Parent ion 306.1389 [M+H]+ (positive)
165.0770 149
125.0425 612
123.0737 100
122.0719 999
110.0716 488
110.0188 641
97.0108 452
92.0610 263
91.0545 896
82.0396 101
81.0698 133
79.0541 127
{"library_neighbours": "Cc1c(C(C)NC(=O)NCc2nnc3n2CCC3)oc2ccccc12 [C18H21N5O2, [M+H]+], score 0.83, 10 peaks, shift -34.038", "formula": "C14H19N5OS", "fragments": "125.0425 C7H9S+, 122.0719 C6H8N3+, 110.0716 C5H8N3+, 110.0188 C6H6S+, 97.0108 C5H5S+", "smiles": "CCc1ccc(CNC(=O)NCc2nnc3n2CCC3)s1", "instrument": "Bruker timsTOF Pro 2", "collision_energy": "60 eV", "ccs": "173.6"}
